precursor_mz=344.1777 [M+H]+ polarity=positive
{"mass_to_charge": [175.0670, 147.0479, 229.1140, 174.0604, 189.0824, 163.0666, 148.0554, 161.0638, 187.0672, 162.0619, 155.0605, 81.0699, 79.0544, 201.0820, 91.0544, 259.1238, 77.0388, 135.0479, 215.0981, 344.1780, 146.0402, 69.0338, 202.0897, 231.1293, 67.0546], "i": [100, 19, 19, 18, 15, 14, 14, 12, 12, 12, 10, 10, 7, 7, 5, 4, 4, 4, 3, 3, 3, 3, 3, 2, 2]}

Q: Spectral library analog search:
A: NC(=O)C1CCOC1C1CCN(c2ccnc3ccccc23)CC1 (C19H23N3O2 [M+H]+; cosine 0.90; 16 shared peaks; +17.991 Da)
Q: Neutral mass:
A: 343.1696
Q: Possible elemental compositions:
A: C21H26ClNO (+0.4 ppm), C12H22FN9S (+0.4 ppm), C19H22FN3O2 (+2.4 ppm); 44 CHNOPSFCl formulas within 10 ppm
Q: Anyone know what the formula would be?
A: C19H22FN3O2
Q: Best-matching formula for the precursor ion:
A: C19H23FN3O2+
Q: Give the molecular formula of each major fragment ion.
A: 229.1140 C14H14FN2+; 189.0824 C11H10FN2+; 175.0670 C10H8FN2+; 174.0604 C10H7FN2+; 147.0479 C9H6FN+
Q: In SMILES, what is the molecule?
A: C1CN(c2ccnc3cc(F)ccc23)CCC1C1OCCC1C(N)=O
Q: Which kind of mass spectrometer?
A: Bruker timsTOF Pro 2
Q: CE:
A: 60 eV
Q: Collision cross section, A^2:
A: 181.3
